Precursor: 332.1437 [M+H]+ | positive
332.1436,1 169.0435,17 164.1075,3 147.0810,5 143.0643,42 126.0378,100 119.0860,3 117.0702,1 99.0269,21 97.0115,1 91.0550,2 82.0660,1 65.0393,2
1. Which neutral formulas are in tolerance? C17H21N3O2S (+2.9 ppm), C9H26ClN7S2 (-4.7 ppm), C14H19F2N3O4 (+6.2 ppm), C10H21F3N5O2P (-6.3 ppm), C17H18FN3O3 (+9.7 ppm); 53 CHNOPSFCl formulas within 10 ppm
2. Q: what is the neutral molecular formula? C17H21N3O2S
3. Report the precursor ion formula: C17H22N3O2S+
4. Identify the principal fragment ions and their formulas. 169.0435 C7H9N2OS+, 143.0643 C6H11N2S+, 126.0378 C6H8NS+
5. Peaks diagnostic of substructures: 91.0550 = benzyl/tropylium
6. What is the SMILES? c1nc(CNC(=O)NC2COc3c(C)cccc3C2)sc1CC
7. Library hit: 3-[(5-ethyl-1,3-thiazol-2-yl)methyl]-1-(8-methyl-3,4-dihydro-2H-1-benzopyran-3-yl)urea
8. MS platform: Bruker timsTOF Pro 2
9. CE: 20/40/60 eV combined
10. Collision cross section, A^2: 186.6
